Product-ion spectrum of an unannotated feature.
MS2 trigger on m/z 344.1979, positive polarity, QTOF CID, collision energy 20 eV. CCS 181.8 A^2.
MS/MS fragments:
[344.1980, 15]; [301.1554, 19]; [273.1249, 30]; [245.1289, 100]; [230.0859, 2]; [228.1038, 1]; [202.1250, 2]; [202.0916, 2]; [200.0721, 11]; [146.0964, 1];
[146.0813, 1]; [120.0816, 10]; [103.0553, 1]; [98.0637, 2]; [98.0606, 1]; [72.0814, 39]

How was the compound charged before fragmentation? [M+H]+
Neutral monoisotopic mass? 343.1896
Formula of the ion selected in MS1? C19H26N3O3+
Write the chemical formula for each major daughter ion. 273.1249 C15H17N2O3+, 245.1289 C14H17N2O2+, 72.0814 C4H10N+
Peak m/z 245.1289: C14H17N2O2+
Which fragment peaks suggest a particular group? 120.0816 = phenylalanine immonium
What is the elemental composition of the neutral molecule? C19H25N3O3
What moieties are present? amide, lactam, benzene ring, pyrrolidine
Predicted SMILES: CN1CC(C(=O)NC(Cc2ccccc2)C(=O)N2CCCC2)CC1=O
